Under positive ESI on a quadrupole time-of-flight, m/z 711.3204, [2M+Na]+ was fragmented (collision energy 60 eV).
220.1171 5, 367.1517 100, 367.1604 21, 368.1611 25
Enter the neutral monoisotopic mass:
344.1649
Provide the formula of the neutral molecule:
C18H21FN4O2
